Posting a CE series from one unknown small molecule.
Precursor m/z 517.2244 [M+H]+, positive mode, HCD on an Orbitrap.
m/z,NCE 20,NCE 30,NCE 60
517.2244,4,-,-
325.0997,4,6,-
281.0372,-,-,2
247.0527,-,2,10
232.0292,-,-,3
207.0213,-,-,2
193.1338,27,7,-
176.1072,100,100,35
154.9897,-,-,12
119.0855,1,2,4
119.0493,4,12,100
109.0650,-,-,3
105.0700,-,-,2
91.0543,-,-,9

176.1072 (C11H14NO+) is most intense at low collision energy but is overtaken by 119.0493 (C8H7O+) at high collision energy.
Q: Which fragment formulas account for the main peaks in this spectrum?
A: 193.1338 C11H17N2O+; 176.1072 C11H14NO+; 119.0493 C8H7O+
Q: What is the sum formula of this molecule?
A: C31H33ClN2O3
Q: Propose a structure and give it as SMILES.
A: Cc1ccc(C(=O)N(CCCN)C(c2oc3cc(Cl)ccc3c(=O)c2Cc2ccccc2)C(C)C)cc1
